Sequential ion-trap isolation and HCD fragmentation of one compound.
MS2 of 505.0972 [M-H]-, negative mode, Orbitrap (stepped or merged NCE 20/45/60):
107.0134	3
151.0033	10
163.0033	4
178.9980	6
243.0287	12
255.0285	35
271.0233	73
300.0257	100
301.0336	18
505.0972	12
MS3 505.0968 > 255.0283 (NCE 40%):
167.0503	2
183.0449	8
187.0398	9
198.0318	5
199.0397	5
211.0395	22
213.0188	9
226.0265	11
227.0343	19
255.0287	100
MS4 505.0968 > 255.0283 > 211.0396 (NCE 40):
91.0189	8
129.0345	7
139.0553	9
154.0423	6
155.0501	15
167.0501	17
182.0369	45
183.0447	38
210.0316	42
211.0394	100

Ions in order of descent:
C23H21O13- -(C9H14O8)-> C14H7O5- -(CO2)-> C13H7O3-
formula	C23H22O13
np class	Shikimates and Phenylpropanoids / Flavonoids / Flavonols
smiles	CC(=O)OCC1OC(Oc2c(-c3ccc(O)c(O)c3)oc3cc(O)cc(O)c3c2=O)C(O)C(O)C1O
